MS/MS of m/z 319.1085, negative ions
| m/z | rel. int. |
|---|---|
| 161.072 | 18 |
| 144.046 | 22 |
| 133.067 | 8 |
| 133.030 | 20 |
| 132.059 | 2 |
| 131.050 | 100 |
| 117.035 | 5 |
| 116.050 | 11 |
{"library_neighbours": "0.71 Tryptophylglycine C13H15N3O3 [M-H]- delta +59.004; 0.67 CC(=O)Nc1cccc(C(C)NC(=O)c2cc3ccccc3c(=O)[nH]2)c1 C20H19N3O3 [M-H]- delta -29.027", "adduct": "[M-H]-", "formula": "C19H16N2O3", "precursor_ion": "C19H15N2O3-", "fragments": "161.072 C9H9N2O-, 144.046 C9H6NO-, 133.067 C9H9O-, 131.050 C9H7O-, 116.050 C8H6N-", "smiles": "Cc1oc2ccccc2c1C(=O)N1c2ccccc2CC1C(N)=O", "instrument": "Bruker timsTOF Pro 2", "collision_energy": "40 eV", "ccs": "177.6"}
